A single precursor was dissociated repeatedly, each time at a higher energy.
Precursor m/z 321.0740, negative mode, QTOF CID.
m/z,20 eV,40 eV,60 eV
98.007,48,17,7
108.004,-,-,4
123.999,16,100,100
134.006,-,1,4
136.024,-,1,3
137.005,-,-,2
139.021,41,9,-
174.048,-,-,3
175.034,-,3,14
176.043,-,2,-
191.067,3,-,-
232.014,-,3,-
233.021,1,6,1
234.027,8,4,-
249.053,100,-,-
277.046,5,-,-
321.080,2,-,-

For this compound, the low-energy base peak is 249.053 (C12H13N2S2-) and the high-energy base peak is 123.999 (C6H4OS-).
1. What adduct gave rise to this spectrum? [M-H]-
2. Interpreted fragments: 249.053 C12H13N2S2-; 139.021 C7H7OS-; 123.999 C6H4OS-; 98.007 C4H4NS-
3. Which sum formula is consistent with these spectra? C15H18N2O2S2
4. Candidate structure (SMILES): CSc1ccc(OC(C)C(=O)NCc2cnc(C)s2)cc1
5. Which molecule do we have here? N-[(2-methyl-1,3-thiazol-5-yl)methyl]-2-[4-(methylsulfanyl)phenoxy]propanamide
